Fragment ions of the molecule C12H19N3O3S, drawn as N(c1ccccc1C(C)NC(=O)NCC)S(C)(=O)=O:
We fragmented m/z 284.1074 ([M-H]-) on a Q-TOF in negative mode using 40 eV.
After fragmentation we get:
+++ [above 30% of base peak]: [213.0701 [C9H13N2O2S-]]
++ [5-30%]: [76.9698 [CHO2S-], 78.9855 [CH3O2S-], 135.0924 [C8H11N2-]]
+ [below 5%]: [63.9623 [O2S-], 92.0502 [C6H6N-], 119.0612, 134.0843, 198.0462 [C8H10N2O2S-]]
Collision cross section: 164.2
